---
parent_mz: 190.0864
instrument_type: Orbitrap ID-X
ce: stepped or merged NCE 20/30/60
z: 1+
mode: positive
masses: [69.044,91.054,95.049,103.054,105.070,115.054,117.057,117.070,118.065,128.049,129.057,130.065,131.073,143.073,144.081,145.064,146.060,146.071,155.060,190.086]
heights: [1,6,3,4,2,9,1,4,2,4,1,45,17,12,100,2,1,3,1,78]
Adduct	[M+H]+
Candidate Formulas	C11H11NO2 (+0.8 ppm)
Formula	C11H11NO2
Fragments	144.081 C10H10N+, 131.073 C9H9N+, 130.065 C9H8N+
Smiles	Cc1cc2ccccc2n1CC(=O)O
